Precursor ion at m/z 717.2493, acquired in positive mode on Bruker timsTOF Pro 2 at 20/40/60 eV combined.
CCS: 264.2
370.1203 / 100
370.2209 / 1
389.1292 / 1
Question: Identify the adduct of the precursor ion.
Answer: [2M+Na]+
Question: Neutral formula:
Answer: C17H21N3O3S
